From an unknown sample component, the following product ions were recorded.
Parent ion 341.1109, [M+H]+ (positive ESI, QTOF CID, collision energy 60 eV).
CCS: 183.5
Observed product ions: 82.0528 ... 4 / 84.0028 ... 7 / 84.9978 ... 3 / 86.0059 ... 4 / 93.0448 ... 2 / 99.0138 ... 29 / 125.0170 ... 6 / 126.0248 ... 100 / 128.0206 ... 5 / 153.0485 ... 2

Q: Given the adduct [M+H]+, what is the neutral mass? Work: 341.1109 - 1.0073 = 340.1036 Da.
formula_candidates=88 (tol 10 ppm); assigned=C14H20N4O2S2; error=+2.5 ppm; rdbe=7
Annotated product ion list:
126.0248 C5H6N2S+, loss of C9H15N2O2S
125.0170 C5H5N2S+, loss of C9H16N2O2S
99.0138 C4H5NS+, loss of C10H16N3O2S
82.0528 C4H6N2+, loss of C10H15N2O2S2
The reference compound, CCCC1CCc2nc(NS(=O)(=O)c3cnn(C)c3)sc2C1, has the formula C14H20N4O2S2.
